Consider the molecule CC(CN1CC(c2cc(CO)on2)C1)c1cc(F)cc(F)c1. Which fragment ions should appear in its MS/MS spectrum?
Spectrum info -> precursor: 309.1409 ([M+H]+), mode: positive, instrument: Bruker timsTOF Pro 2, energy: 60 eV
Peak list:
over 30% at m/z 127.036.
5 to 30% at m/z 101.020, 107.030.
up to 5% at m/z 80.050, 126.056.
CCS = 177.0
